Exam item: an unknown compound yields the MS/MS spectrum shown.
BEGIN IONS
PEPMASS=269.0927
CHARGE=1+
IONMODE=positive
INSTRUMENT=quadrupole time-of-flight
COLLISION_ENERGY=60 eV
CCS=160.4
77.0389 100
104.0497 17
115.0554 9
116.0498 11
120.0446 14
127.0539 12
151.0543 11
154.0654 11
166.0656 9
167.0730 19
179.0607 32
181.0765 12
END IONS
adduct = [M+H]+
formula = C15H12N2O3
groups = carboxylic acid, benzene ring, furan, pyrazole
smiles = Cc1ccc(-c2nn(-c3ccccc3)cc2C(=O)O)o1
